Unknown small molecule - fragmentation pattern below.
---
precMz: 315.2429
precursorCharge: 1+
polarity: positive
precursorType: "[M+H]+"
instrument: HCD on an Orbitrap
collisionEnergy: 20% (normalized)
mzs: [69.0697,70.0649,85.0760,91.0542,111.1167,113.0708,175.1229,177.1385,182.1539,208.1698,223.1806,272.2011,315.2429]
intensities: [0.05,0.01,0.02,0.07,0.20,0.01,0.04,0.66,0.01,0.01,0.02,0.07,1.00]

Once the [M+H]+ adduct is accounted for, M = 315.2429 - 1.0073 = 314.2356 Da.
There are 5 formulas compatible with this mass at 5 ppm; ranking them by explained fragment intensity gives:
C20H30N2O -0.6 ppm, 100%
C13H27FN8 +4.3 ppm, 86%
C10H28F2N8O +0.7 ppm, 58%
C17H31FN2O2 -4.2 ppm, 28%
C15H30F4N2 +3.5 ppm, 0%
Flag: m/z 272.2011 has no C13H27FN8-derived formula; C20H30N2O gives C18H26NO+.
Most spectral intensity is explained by C20H30N2O; it sits at -0.6 ppm with RDBE 7.
Diagnostic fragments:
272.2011 C18H26NO+, loss of C2H5N
177.1385 C11H17N2+, loss of C9H14O
111.1167 C8H15+, loss of C12H16N2O
91.0542 C7H7+, loss of C13H24N2O; benzyl/tropylium
69.0697 C5H9+, loss of C15H22N2O
Bond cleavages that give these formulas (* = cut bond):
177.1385 *N1CCN(Cc2ccccc2)CC1
111.1167 *C1CCC(CC)CC1
91.0542 *Cc1ccccc1
The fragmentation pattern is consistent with CCC1CCC(C(=O)N2CCN(Cc3ccccc3)CC2)CC1, formula C20H30N2O.
